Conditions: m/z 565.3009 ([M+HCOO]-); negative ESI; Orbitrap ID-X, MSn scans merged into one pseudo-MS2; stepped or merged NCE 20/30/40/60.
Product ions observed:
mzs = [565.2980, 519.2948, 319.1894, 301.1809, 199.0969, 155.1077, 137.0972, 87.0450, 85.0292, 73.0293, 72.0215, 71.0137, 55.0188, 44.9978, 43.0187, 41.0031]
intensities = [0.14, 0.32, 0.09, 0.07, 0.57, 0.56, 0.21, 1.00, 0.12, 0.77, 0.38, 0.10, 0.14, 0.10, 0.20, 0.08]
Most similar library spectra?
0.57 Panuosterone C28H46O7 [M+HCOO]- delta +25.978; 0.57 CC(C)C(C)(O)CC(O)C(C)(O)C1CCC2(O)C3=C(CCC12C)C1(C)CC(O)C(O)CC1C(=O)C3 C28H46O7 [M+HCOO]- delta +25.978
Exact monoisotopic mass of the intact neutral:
520.3036
Elemental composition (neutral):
C29H44O8
Structural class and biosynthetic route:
Terpenoids > Steroids
Write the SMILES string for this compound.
CC1OC(=O)C(C)C1CC(O)C(C)(O)C1CCC2(O)C3=CC(=O)C4CC(O)C(O)CC4(C)C3CCC12C
So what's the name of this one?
Cyasterone
Genus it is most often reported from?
Ajuga
